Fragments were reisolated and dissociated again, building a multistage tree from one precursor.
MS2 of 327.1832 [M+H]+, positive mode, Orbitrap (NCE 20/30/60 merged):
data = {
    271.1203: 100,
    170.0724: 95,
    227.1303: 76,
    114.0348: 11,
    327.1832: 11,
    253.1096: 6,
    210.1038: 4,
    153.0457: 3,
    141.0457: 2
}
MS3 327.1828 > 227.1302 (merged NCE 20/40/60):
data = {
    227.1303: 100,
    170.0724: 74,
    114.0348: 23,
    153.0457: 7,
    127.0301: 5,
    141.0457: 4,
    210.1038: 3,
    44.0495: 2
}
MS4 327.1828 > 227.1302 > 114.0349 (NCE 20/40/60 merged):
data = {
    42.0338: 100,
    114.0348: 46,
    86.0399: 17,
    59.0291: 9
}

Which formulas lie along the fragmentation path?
C15H24FN4O3+ -(C5H8O2)-> C10H16FN4O+
{"formula": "C15H23FN4O3", "smiles": "Cc1nc(N(C)CC2CN(C(=O)OC(C)(C)C)C2)[nH]c(=O)c1F"}
